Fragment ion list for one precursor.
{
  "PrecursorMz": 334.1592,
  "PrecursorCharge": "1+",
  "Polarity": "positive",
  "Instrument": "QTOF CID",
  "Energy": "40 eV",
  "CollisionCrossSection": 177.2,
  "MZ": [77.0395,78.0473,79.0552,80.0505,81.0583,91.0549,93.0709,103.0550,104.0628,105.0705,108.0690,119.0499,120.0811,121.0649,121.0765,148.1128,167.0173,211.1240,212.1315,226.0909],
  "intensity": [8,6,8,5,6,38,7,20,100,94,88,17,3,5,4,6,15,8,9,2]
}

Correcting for [M+H]+, the parent compound comes out at 334.1592 - 1.0073 = 333.1519 Da.
Candidates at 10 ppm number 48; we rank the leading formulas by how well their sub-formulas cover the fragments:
C14H24FN3O3S -1.0 ppm, 100%
C12H18F3N7O -1.7 ppm, 100%
C17H23N3O2S +2.5 ppm, 100%
C15H28NO3PS -2.5 ppm, 100%
No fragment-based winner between C17H23N3O2S and C12H18F3N7O; C17H23N3O2S is assigned (+2.5 ppm, RDBE 8).
Explaining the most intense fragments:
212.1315 C14H16N2+, loss of C3H8NO2S
167.0173 C8H7O2S+, loss of C9H17N3
108.0690 C6H8N2+, loss of C11H16NO2S
105.0705 C8H9+, loss of C9H15N3O2S
104.0628 C8H8+, loss of C9H16N3O2S
103.0550 C8H7+, loss of C9H17N3O2S
91.0549 C7H7+, loss of C10H17N3O2S; benzyl/tropylium
Likely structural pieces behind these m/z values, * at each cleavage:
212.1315 *Cc1ccc(CNc2cccc(C)n2)cc1
167.0173 *Cc1ccc(CS(*)(=O)=O)cc1
108.0690 *Nc1cccc(C)n1
105.0705 *Cc1ccc(C*)cc1
The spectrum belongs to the C17H23N3O2S compound CC(C)NS(=O)(=O)Cc1ccc(CNc2cccc(C)n2)cc1.
